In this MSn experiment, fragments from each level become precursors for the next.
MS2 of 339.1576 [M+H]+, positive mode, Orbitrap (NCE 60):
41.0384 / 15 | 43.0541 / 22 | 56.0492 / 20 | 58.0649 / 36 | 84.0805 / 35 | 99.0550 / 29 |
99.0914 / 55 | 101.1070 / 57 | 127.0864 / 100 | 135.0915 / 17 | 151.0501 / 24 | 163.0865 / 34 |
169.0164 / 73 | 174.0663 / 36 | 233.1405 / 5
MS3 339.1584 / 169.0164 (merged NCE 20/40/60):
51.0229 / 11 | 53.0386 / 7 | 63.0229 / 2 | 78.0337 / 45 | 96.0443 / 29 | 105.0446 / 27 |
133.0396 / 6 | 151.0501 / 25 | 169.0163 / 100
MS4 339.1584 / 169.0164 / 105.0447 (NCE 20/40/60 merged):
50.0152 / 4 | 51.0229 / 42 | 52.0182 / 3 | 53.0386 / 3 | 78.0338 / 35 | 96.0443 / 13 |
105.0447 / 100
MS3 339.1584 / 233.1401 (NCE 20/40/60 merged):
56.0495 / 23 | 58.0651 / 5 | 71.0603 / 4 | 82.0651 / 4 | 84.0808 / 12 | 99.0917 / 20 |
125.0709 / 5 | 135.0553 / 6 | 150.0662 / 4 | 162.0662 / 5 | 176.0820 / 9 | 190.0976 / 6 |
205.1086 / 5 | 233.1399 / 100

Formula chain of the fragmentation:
C16H24ClN4O2+, minus C9H18N2O gives C7H6ClN2O+, minus CHClO gives C6H5N2+
C16H24ClN4O2+, minus C4H7ClO gives C12H17N4O+
FORMULA	C16H23ClN4O2
SMILES	Cc1c(Cl)cncc1NC(=O)N1CCCN(C(=O)C(C)C)CC1
